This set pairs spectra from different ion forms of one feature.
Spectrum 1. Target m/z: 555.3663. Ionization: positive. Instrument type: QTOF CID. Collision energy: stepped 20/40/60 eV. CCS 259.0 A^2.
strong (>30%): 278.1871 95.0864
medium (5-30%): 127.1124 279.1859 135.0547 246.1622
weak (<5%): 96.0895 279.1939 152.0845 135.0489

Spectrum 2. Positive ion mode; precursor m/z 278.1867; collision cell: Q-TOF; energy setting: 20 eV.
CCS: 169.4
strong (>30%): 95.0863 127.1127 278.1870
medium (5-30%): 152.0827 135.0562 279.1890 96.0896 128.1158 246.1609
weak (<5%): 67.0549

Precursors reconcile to 277.1795 from 555.3663 as [2M+H]+; 277.1794 from 278.1867 as [M+H]+.
Which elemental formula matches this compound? C15H23N3O2. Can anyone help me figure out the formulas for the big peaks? from the [2M+H]+ precursor, 278.1871 C15H24N3O2+; 246.1622 C14H20N3O+; 135.0547 C7H7N2O+; 127.1124 C8H15O+; 95.0864 C7H11+. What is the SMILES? CC1(C)C(NC(=O)c2n[nH]c3c2CCC3)CC1(C)OC.
